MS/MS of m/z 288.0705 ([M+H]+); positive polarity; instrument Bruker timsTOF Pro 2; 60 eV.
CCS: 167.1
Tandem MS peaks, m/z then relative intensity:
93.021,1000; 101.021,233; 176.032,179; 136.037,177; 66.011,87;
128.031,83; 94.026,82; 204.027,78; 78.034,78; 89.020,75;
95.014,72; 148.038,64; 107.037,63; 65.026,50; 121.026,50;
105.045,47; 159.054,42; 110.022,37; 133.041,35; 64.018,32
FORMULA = C10H8F3N5O2
NAME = N-(4H-1,2,4-triazol-3-yl)-6-(2,2,2-trifluoroethoxy)pyridine-3-carboxamide
SMILES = O=C(Nc1nnc[nH]1)c1ccc(OCC(F)(F)F)nc1
